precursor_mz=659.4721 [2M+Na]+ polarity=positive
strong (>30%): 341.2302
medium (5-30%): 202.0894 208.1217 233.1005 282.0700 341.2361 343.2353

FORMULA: C18H30N4O
INSTRUMENT: Bruker timsTOF Pro 2
COLLISION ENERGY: 60 eV
CCS: 245.4
